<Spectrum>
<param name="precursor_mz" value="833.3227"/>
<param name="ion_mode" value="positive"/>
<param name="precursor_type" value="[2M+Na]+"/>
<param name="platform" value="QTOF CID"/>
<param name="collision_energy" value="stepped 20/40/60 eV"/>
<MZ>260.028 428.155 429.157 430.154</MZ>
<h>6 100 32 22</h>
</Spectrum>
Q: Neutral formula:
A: C19H27N5OS2
Q: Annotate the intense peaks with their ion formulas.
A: 428.155 C19H27N5NaOS2+
Q: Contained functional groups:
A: amide; tertiary amine; thioether; piperazine; thiophene
Q: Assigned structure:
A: CCN1CCN(C(=O)C(C)Sc2nnc(Cc3cccs3)n2C2CC2)CC1
